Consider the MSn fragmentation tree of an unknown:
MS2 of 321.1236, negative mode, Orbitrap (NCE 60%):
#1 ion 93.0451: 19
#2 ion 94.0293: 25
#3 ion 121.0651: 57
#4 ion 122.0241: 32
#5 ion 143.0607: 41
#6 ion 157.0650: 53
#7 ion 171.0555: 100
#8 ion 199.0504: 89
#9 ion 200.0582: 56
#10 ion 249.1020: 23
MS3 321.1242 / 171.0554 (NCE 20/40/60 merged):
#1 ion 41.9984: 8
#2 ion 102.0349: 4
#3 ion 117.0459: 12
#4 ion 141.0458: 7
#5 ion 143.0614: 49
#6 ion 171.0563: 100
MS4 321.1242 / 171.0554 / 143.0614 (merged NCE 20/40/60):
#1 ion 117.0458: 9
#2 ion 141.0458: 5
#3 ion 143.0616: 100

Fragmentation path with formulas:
C19H17N2O3-, minus C9H10O2 gives C10H7N2O-, minus CO gives C9H7N2-
The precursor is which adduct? [M-H]-
Formula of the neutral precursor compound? C19H18N2O3
Propose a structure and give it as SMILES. Cc1ccc(C)c(OCc2ccc(C(=O)Nc3ccncc3)o2)c1
Name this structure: 5-[(2,5-dimethylphenoxy)methyl]-N-(4-pyridinyl)-2-furamide
